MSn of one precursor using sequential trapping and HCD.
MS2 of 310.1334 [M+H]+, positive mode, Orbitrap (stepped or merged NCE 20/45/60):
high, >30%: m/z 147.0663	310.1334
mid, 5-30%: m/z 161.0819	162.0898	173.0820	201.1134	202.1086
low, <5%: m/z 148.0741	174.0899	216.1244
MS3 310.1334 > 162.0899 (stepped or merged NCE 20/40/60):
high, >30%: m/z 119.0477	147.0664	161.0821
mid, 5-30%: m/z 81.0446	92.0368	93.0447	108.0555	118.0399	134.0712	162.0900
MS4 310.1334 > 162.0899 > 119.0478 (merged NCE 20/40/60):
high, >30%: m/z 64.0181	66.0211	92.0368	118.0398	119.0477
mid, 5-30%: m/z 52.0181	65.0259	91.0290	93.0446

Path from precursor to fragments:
C13H20N5O2S+ -(C5H10NO2S)-> C8H10N4+ -(C2H5N)-> C6H5N3+
Which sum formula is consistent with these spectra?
C13H19N5O2S
Please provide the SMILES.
CN(C1CCN(c2ncnc3[nH]ccc23)CC1)S(C)(=O)=O
